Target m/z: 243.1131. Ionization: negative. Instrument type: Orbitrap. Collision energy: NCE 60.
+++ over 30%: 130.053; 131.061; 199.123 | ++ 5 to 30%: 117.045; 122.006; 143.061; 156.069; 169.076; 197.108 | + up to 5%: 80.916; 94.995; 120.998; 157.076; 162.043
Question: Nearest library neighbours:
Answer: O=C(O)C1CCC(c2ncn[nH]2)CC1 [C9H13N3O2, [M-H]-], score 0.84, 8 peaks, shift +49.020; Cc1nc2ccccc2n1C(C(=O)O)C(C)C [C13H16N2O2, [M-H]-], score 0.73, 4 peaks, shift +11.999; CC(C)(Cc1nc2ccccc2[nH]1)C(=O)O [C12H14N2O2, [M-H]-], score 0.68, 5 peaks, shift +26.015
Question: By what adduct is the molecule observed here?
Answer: [M-H]-
Question: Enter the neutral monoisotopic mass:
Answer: 244.1212
Question: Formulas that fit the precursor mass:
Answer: C9H17ClN6 (+0.2 ppm), C11H20ClF3 (-0.8 ppm), C9H16F4N2O (+2.0 ppm), C7H13FN8O (+3.0 ppm), C14H16N2O2 (-3.3 ppm); 6 CHNOPSFCl formulas within 5 ppm
Question: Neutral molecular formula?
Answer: C14H16N2O2
Question: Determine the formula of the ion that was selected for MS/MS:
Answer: C14H15N2O2-
Question: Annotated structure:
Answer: O=C(O)C1CCCCC1c1nc2ccccc2[nH]1
Question: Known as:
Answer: 2-(1H-1,3-benzodiazol-2-yl)cyclohexane-1-carboxylic acid
